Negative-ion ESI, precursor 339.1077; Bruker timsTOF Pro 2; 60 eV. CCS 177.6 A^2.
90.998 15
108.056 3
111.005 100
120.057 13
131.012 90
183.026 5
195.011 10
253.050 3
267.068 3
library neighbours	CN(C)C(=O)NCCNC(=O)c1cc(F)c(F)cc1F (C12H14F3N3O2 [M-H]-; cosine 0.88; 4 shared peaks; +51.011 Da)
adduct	[M-H]-
neutral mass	340.1147
candidate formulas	C15H15F3N4O2 (+0.8 ppm), C8H15F3N10S (-1.2 ppm), C19H23Cl2F (-3.3 ppm); 77 CHNOPSFCl formulas within 10 ppm
formula	C15H15F3N4O2
rdbe	9
smiles	CN(CC1OCCC1c1ncn[nH]1)C(=O)c1ccc(F)c(F)c1F
